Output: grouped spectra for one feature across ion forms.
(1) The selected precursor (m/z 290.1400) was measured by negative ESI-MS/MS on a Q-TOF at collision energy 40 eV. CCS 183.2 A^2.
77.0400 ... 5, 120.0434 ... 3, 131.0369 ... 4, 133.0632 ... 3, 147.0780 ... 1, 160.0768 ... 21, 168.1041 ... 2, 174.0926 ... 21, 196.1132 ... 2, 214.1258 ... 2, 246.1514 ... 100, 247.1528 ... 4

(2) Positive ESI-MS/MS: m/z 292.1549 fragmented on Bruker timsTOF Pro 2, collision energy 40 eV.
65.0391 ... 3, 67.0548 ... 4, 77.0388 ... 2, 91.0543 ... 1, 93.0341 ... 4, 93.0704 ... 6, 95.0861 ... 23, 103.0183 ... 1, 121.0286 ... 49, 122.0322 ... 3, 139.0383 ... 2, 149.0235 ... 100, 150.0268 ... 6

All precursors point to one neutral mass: 291.1473 from 290.1400 as [M-H]-; 291.1476 from 292.1549 as [M+H]+.
Formula	C16H21NO4
Fragments	from the [M-H]- precursor, 246.1514 C15H20NO2-; 174.0926 C11H12NO-; 160.0768 C10H10NO-; 77.0400 C6H5-
Smiles	COC1C(C)C(NC(=O)c2cccc(C(=O)O)c2)C1(C)C
